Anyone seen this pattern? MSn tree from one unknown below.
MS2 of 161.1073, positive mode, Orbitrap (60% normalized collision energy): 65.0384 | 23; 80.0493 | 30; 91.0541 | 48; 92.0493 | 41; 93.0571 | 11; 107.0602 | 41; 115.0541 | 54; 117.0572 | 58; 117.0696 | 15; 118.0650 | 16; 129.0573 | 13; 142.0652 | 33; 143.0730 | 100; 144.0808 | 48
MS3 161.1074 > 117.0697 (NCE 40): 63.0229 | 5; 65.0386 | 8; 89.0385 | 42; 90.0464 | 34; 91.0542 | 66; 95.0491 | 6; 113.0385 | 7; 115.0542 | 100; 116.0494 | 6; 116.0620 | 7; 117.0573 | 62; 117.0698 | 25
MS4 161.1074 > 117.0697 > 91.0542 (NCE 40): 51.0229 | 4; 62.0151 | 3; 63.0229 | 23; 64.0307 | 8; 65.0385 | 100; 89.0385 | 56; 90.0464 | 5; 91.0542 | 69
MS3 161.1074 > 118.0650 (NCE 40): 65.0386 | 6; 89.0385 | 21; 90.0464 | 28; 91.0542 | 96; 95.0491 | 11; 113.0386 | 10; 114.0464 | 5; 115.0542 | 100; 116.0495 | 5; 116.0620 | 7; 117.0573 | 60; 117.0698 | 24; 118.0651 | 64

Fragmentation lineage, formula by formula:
C10H13N2+ -(CH4N2)-> C9H9+ -(C2H2)-> C7H7+
C10H13N2+ -(C2H5N)-> C8H8N+
1. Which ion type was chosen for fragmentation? [M+H]+
2. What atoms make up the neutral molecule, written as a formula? C10H12N2
3. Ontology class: Organic nitrogen compounds > Organonitrogen compounds > Amines
4. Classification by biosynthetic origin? Alkaloids / Nicotinic acid alkaloids
5. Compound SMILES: C1=CCC(c2cccnc2)NC1
6. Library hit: Anatabine
